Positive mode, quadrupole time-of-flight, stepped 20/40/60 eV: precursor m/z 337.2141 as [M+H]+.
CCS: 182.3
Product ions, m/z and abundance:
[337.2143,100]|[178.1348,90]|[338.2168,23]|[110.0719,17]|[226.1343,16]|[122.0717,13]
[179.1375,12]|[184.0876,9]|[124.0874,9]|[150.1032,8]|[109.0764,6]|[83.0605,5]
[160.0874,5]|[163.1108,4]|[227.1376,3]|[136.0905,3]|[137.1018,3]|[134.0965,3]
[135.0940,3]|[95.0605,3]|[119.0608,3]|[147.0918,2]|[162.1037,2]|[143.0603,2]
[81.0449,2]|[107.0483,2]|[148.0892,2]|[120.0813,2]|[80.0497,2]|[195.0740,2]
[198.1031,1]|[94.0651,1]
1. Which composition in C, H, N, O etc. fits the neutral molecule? C19H24N6
2. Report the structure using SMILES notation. Cc1cc(N2CCCC(Nc3ncnc4c(C)cccc34)C2)n(C)n1
